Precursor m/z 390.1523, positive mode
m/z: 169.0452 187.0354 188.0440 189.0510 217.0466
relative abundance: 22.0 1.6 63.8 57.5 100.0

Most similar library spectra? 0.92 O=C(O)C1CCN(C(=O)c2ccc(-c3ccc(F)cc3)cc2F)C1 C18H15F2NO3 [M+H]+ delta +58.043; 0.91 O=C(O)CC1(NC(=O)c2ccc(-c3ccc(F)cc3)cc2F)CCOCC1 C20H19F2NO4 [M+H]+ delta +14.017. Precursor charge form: [M+H]+. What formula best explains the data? C21H21F2NO4. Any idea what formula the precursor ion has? C21H22F2NO4+. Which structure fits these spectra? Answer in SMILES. O=C(O)CCN(C(=O)c1ccc(-c2ccc(F)cc2)cc1F)C1CCOCC1. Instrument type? Bruker timsTOF Pro 2. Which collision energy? 60 eV. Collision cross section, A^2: 192.8.
